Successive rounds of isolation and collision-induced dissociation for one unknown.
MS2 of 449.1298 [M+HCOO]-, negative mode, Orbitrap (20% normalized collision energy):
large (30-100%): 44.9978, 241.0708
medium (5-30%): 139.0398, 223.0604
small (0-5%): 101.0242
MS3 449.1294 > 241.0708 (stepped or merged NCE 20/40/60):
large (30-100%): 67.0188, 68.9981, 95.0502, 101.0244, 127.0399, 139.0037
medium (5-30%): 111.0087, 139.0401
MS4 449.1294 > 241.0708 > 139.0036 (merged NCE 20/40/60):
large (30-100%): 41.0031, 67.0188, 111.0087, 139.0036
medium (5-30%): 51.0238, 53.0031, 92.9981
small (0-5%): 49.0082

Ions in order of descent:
C18H25O13- -(C7H12O7)-> C11H13O6- -(C5H10O2)-> C6H3O4-
formula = C17H24O11
class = Lipids and lipid-like molecules > Prenol lipids > Terpene glycosides
smiles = COC(=O)C1=COC(OC2OC(CO)C(O)C(O)C2O)C2C(C)CC(=O)C12O
name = Hastatoside
reported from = Verbena officinalis, Penstemon secundiflorus, Verbena hastata, Penstemon nitidus, among others
